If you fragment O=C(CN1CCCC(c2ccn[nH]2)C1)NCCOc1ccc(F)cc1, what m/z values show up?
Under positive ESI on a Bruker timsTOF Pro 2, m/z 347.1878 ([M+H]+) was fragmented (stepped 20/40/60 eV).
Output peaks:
above 30% of base peak: m/z 164.1191, 347.1884 [C18H24FN4O2+]
5-30%: m/z 81.0449 [C4H5N2+], 82.0652 [C5H8N+], 121.0765 [C7H9N2+], 135.0923
below 5%: m/z 94.0654 [C6H8N+], 95.0610, 107.0609 [C6H7N2+], 133.0766 [C8H9N2+], 136.0904, 149.0953
